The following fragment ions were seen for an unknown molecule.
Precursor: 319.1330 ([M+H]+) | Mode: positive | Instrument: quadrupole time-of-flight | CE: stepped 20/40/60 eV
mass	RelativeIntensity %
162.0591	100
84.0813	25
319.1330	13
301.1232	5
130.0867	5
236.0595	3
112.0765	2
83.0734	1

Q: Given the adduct [M+H]+, what is the neutral mass? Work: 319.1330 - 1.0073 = 318.1257 Da.
Accurate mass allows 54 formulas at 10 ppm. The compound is C13H22N2O5S (+2.5 ppm, 4 rings plus double bonds).
Sub-formulas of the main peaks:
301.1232 C13H21N2O4S+, loss of water (H2O)
162.0591 C6H12NO2S+, loss of C7H11NO3
130.0867 C6H12NO2+, loss of C7H11NO3S
84.0813 C5H10N+, loss of C8H13NO5S; tetrahydropyridinium (piperidine type)
Fragment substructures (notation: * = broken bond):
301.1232 *C(=O)C1CCCN(C(=O)C2CCCCN2S(C)(=O)=O)C1
162.0591 *C1CCCCN1S(C)(=O)=O
130.0867 *N1CCCC(C(=O)O)C1
Our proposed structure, CS(=O)(=O)N1CCCCC1C(=O)N1CCCC(C(=O)O)C1, matches the formula C13H22N2O5S.
